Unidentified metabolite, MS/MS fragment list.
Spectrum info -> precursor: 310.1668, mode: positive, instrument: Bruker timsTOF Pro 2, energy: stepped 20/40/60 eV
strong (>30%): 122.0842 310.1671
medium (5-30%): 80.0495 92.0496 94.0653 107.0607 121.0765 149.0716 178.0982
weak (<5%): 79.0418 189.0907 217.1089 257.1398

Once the [M+H]+ adduct is accounted for, M = 310.1668 - 1.0073 = 309.1595 Da.
10 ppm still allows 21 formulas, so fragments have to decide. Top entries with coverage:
C17H19N5O +1.8 ppm, 100%
C14H20FN5O2 -1.9 ppm, 97%
C15H24N3O2P -3.5 ppm, 95%
C16H24ClN3O -4.1 ppm, 95%
C14H23N5OS -9.1 ppm, 97%
Final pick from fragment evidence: C17H19N5O, at +1.8 ppm, RDBE 11.
Here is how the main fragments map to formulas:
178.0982 C9H12N3O+, loss of C8H8N2
122.0842 C7H10N2+, loss of C10H10N3O
121.0765 C7H9N2+, loss of C10H11N3O
94.0653 C6H8N+, loss of C11H12N4O
92.0496 C6H6N+, loss of C11H14N4O
Matched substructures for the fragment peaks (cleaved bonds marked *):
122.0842 *c1ccnc(N(C)C)c1
121.0765 *c1ccnc(N(C)C)c1
94.0653 *Cc1cccnc1
92.0496 *Cc1cccnc1
ID: CN(C)c1cc(C(=O)N(CCC#N)Cc2cccnc2)ccn1  FORMULA: C17H19N5O
